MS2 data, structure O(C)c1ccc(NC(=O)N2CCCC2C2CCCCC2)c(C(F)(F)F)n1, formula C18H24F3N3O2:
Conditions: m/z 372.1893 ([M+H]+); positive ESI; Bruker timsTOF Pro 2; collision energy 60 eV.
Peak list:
(219.0382 | 12) C8H6F3N2O2+
(208.0521 | 11) C9H7FN3O2+
(199.0320 | 100) C8H5F2N2O2+
(193.0287 | 38)
(176.0457 | 43) C8H6N3O2+
(173.0524 | 81) C7H7F2N2O+
(171.0368 | 24) C7H5F2N2O+
(165.0337 | 23)
(148.0509 | 26) C7H6N3O+
(145.0574 | 40) C6H7F2N2+
(144.0495 | 18) C6H6F2N2+
(137.0389 | 18)
(125.0513 | 14)
(105.0452 | 15) C6H5N2+
(100.0762 | 12) C5H10NO+
(95.0859 | 80) C7H11+
(93.0704 | 14) C7H9+
(81.0704 | 69) C6H9+
(79.0548 | 28)
(67.0548 | 21) C5H7+
